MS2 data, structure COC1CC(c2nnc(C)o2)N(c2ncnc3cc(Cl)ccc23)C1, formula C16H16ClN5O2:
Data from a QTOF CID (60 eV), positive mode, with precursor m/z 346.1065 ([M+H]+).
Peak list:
> 164.0142 424;
> 165.0214 235 [C8H6ClN2+];
> 192.0329 641 [C9H7ClN3+];
> 204.0328 999 [C10H7ClN3+];
> 206.0258 421;
> 220.0275 150 [C10H7ClN3O+]
Ion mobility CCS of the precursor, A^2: 181.1
